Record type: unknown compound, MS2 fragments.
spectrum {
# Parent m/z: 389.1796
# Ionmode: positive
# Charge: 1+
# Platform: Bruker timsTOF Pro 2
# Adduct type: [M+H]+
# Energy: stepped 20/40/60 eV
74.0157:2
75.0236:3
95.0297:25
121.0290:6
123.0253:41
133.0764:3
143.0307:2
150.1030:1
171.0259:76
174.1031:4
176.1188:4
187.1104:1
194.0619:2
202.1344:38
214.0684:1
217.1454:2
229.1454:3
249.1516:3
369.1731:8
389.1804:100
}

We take [M+H]+, so the intact neutral weighs 389.1796 - 1.0073 = 388.1723 Da.
Formula: C20H22F2N4O2, +3.2 ppm, RDBE 11 (one of 99 candidates at 10 ppm).
Explained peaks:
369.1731 C20H22FN4O2+, loss of hydrogen fluoride (FH)
202.1344 C12H16N3+, loss of C8H7F2NO2
176.1188 C10H14N3+, loss of C10H9F2NO2
174.1031 C10H12N3+, loss of C10H11F2NO2
171.0259 C8H5F2O2+, loss of C12H18N4
121.0290 C7H5O2+, loss of C13H18F2N4
95.0297 C6H4F+, loss of C14H19FN4O2
Fragment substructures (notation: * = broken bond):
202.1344 *CCN(CC*)c1ncc2c(n1)CCCC2
171.0259 *C(=O)c1ccccc1OC(F)F
121.0290 *Oc1ccccc1C(*)=O
Thus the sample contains 2-{4-[2-(difluoromethoxy)benzoyl]piperazin-1-yl}-5,6,7,8-tetrahydroquinazoline (C20H22F2N4O2), drawn as O=C(c1ccccc1OC(F)F)N1CCN(c2ncc3c(n2)CCCC3)CC1.
